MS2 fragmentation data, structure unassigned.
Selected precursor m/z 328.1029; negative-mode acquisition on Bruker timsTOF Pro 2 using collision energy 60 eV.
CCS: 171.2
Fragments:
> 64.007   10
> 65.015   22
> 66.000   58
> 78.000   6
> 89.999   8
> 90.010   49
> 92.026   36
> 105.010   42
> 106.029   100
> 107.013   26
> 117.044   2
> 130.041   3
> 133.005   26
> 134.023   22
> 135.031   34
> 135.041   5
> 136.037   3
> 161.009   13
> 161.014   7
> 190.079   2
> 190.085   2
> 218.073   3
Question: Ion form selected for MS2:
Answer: [M-H]-
Question: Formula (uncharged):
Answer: C13H14F3N5O2
Question: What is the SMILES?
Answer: CC1CCC(C(F)(F)F)CN1C(=O)c1n[nH]c2c(=O)[nH]cnc12
